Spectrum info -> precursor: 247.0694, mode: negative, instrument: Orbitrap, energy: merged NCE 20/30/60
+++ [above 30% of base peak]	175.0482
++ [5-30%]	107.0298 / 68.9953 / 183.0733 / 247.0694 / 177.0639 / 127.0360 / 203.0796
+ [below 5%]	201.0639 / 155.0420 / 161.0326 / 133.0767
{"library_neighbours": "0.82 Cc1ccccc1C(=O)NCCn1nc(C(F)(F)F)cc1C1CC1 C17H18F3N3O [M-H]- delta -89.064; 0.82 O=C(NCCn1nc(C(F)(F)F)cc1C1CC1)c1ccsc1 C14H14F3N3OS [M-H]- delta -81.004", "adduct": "[M-H]-", "formula": "C10H11F3N2O2", "smiles": "CC(C(=O)O)n1nc(C(F)(F)F)cc1C1CC1"}
